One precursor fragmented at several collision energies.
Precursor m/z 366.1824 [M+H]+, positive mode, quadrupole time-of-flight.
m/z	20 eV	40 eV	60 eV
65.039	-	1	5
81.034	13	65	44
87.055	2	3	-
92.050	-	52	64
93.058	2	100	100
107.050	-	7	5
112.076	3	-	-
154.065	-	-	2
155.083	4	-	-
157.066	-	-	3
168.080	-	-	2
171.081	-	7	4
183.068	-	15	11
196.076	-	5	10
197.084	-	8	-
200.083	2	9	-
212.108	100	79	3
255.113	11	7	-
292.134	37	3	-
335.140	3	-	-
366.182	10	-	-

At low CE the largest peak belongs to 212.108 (C14H14NO+); by high CE, 93.058 (C6H7N+) is largest.
formula	C21H23N3O3
smiles	CC(NC(=O)N(C)Cc1ccco1)c1cccc(OCc2ccccn2)c1
